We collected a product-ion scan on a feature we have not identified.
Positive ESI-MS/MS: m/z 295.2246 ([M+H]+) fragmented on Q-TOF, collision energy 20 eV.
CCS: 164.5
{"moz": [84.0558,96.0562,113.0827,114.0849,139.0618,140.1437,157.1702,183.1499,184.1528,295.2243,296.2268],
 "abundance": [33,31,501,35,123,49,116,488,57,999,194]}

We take [M+H]+, so the intact neutral weighs 295.2246 - 1.0073 = 294.2173 Da.
Within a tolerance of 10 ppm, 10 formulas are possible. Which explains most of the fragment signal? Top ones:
C14H26N6O +1.7 ppm, 82%
C11H27FN6O2 -2.1 ppm, 10%
C12H31N4O2P -3.9 ppm, 12%
C13H30N2O5 +6.3 ppm, 7%
C11H30N6OS -9.7 ppm, 10%
Selected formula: C14H26N6O (error +1.7 ppm, RDBE 5).
Assign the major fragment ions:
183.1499 C10H19N2O+, loss of C4H8N4
157.1702 C9H21N2+, loss of C5H6N4O
140.1437 C9H18N+, loss of C5H9N5O
139.0618 C5H7N4O+, loss of C9H20N2
113.0827 C4H9N4+, loss of C10H18N2O
Conclusion: 1-[2-(1-ethylpiperidin-4-yl)ethyl]-3-[(1-methyl-1H-1,2,4-triazol-5-yl)methyl]urea, C14H26N6O, N(Cc1ncnn1C)C(=O)NCCC1CCN(CC)CC1.
